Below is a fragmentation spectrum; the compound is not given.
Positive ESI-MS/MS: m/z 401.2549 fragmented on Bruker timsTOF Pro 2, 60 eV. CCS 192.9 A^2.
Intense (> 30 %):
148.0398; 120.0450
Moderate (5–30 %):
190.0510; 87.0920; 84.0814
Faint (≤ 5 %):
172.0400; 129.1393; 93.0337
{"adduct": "[M+H]+", "neutral_mass": "400.2474", "precursor_ion": "C22H33N4O3+", "fragments": "190.0510 C10H8NO3+; 148.0398 C8H6NO2+; 120.0450 C7H6NO+; 87.0920 C4H11N2+; 84.0814 C5H10N+", "diagnostic_ions": "84.0814 = tetrahydropyridinium (piperidine type)", "formula": "C22H32N4O3", "rdbe": "9", "groups": "amide; lactam; tertiary amine; benzene ring; piperidine; piperazine", "smiles": "CC(C)N1CCN(C2CCN(C(=O)CC3Oc4ccccc4NC3=O)CC2)CC1", "name": "2-(2-oxo-2-{4-[4-(propan-2-yl)piperazin-1-yl]piperidin-1-yl}ethyl)-3,4-dihydro-2H-1,4-benzoxazin-3-one"}
